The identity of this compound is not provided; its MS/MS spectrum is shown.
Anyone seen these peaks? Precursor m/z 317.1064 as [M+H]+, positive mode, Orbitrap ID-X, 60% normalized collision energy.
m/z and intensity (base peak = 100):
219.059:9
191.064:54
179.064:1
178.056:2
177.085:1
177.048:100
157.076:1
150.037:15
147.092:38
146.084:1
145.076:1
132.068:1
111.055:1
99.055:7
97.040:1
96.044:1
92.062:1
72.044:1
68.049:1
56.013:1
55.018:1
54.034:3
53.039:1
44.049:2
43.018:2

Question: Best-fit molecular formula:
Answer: C15H16N4O2S
Question: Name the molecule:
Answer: 2-[(5,6-dimethyl-1H-benzimidazol-2-yl)sulfanyl]-N-(5-methyl-1,2-oxazol-3-yl)acetamide
Question: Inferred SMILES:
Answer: Cc1cc(NC(=O)CSc2nc3cc(C)c(C)cc3[nH]2)no1
